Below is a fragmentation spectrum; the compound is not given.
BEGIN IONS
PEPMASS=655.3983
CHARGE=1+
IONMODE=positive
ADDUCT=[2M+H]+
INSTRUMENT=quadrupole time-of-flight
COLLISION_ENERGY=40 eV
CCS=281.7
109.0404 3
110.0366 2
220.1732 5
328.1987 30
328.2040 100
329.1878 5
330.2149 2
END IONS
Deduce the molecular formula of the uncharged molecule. C19H25N3O2. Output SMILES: c1cc(CCC2CCN(C(=O)c3cc(C)n[nH]3)CC2)ccc1OC.
